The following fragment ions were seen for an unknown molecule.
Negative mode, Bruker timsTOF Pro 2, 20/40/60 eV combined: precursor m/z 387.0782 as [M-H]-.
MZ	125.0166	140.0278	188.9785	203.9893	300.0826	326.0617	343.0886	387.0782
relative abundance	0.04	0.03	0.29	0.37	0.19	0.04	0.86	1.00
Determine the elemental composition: C16H21ClN2O5S
Structural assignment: Cc1c(Cl)cc(C(=O)O)cc1S(=O)(=O)N1CCCC(CC(N)=O)CC1
Assigned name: 3-{[4-(carbamoylmethyl)azepan-1-yl]sulfonyl}-5-chloro-4-methylbenzoic acid
